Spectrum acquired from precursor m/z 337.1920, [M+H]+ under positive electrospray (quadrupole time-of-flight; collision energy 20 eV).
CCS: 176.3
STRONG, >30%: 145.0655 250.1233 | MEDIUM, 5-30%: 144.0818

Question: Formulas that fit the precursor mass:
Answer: C8H23F3N8O3 (+0.6 ppm), C21H24N2O2 (+2.8 ppm), C18H28N2O2S (-7.2 ppm), C14H29N2O5P (+9.9 ppm); 31 CHNOPSFCl formulas within 10 ppm
Question: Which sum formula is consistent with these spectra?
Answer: C21H24N2O2
Question: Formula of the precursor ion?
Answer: C21H25N2O2+
Question: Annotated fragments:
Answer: 250.1233 C17H16NO+, 145.0655 C10H9O+, 144.0818 C10H10N+
Question: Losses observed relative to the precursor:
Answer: C4H9NO (morpholine) to 250.1233
Question: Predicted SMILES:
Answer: C1=C(CNc2ccccc2CN2CCOCC2)COc2ccccc21
